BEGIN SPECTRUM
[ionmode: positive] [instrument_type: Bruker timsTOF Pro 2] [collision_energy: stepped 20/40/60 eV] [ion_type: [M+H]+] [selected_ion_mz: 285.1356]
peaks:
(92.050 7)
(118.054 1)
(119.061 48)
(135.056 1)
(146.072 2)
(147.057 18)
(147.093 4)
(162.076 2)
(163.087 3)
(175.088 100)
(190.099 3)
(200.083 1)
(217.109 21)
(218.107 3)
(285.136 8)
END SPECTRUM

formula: C15H16N4O2
smiles: o1nc(Cn2c(=O)n(CC)c3ccccc32)nc1C1CC1
